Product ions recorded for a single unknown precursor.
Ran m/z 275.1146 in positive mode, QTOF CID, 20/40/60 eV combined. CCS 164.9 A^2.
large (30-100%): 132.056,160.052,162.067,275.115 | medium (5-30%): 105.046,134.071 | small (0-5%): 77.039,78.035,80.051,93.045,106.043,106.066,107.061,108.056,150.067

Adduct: [M+H]+
Neutral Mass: 274.1066
Precursor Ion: C13H15N4O3+
Fragments: 162.067 C8H8N3O+; 160.052 C8H6N3O+; 132.056 C7H6N3+; 78.035 C5H4N+
Formula: C13H14N4O3
Rdbe: 9
Groups: carboxylic acid; amide; pyridine; pyrrolidine; pyrazole
Smiles: Cc1[nH]nc2ncc(C(=O)N3CCC(C(=O)O)C3)cc12
Name: 1-{3-methyl-2H-pyrazolo[3,4-b]pyridine-5-carbonyl}pyrrolidine-3-carboxylic acid
